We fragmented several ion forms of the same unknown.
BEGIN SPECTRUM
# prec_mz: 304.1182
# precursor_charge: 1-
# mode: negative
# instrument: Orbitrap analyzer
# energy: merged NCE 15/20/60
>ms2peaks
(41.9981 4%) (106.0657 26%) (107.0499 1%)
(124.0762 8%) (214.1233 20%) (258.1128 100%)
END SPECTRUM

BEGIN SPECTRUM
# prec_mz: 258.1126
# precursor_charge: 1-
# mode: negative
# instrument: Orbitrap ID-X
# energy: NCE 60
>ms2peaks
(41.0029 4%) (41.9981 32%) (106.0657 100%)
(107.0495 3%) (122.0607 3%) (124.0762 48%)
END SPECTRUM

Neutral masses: 259.1200 from 304.1182 as [M+HCOO]-; 259.1199 from 258.1126 as [M-H]-.
FORMULA	C15H17NO3
FRAGMENTS	from the [M-H]- precursor, 124.0762 C7H10NO-, 122.0607 C7H8NO-, 106.0657 C7H8N-, 41.9981 CNO-, 41.0029 C2HO-
SMILES	Cc1ccc(NC(=O)C2C3CCCC32)cc1C(=O)O
